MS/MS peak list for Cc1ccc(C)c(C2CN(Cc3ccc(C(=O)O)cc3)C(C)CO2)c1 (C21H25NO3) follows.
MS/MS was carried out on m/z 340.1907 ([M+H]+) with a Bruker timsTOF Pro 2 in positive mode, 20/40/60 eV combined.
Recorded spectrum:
77.040:9%, 79.055:2%, 107.050:62%, 119.086:3%, 133.102:3%, 135.045:71%, 174.129:5%, 205.147:2%, 206.154:2%, 264.139:3%, 282.150:7%, 340.192:100%
